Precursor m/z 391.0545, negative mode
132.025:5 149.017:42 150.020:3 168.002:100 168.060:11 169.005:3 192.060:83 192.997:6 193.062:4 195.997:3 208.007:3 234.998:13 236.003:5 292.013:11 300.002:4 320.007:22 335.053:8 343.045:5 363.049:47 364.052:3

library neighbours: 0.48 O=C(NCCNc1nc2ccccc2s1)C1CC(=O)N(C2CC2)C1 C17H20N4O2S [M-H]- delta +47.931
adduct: [M-H]-
candidate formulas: C16H14ClFN6OS (-1.2 ppm), C8H17F5N4O4S2 (+1.6 ppm), C9H18F5N2O5PS (+6.0 ppm), C20H13F4O2P (+7.3 ppm), C13H17F4O7P (-7.7 ppm); 222 CHNOPSFCl formulas within 10 ppm
formula: C16H14ClFN6OS
fragments: 168.060 C7H10N3S-
smiles: CN1CCc2nc(NC(=O)c3cn(-c4cccc(Cl)c4F)nn3)sc2C1
instrument: Bruker timsTOF Pro 2
collision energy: 20/40/60 eV combined
ccs: 200.2
